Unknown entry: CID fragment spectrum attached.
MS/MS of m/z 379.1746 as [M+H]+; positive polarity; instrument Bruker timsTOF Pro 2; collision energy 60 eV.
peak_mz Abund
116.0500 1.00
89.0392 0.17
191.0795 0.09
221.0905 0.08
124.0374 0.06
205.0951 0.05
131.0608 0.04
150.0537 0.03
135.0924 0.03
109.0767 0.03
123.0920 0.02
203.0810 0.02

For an [M+H]+ ion, the uncharged species has mass 379.1746 - 1.0073 = 378.1673 Da.
Of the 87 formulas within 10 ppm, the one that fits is C19H21F3N4O (+1.5 ppm, RDBE 10).
Fragment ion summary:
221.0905 C9H12F3N2O+, loss of C10H10N2
205.0951 C9H12F3N2+, loss of C10H10N2O
191.0795 C8H10F3N2+, loss of C11H12N2O
131.0608 C8H7N2+, loss of C11H15F3N2O
116.0500 C8H6N+, loss of C11H16F3N3O
Note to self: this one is N1(Cc2ccc(C#N)cc2)CCOCC1c1c(C)nn(CC(F)(F)F)c1C, C19H21F3N4O.
